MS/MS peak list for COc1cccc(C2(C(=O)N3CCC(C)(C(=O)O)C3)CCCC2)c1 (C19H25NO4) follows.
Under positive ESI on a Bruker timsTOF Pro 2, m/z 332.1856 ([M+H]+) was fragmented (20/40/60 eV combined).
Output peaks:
{175.112, 100.0} "C12H15O+" / {121.066, 72.3} "C8H9O+" / {332.186, 26.0} "C19H26NO4+" / {91.055, 8.0} "C7H7+" / {130.087, 5.8} "C6H12NO2+"
